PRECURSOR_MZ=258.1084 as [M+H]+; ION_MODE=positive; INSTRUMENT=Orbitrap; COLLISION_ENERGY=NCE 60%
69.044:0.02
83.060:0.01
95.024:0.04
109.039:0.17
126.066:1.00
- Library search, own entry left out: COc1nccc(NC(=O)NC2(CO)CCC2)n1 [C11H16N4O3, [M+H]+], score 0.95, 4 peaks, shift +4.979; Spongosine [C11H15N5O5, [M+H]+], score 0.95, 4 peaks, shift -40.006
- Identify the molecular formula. C10H15N3O5
- Interpreted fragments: 126.066 C5H8N3O+; 109.039 C5H5N2O+; 95.024 C4H3N2O+
- Losses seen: C5H8O4 (an anhydropentose) to 126.066
- Output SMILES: Cn1c(=N)ccn(C2OC(CO)C(O)C2O)c1=O
- Record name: 3-Methylcytidine
